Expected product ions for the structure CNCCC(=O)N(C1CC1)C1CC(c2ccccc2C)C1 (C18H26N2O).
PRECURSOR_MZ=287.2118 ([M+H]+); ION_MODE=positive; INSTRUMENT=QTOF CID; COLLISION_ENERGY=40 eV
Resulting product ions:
145.1015=100 <C11H13+>
105.0700=42 <C8H9+>
130.0780=35 <C10H10+>
117.0701=30 <C9H9+>
91.0543=12 <C7H7+>
143.0858=11 <C11H11+>
129.0703=8 <C10H9+>
115.0545=6 <C9H7+>
128.0624=5 <C10H8+>
103.0544=3 <C8H7+>
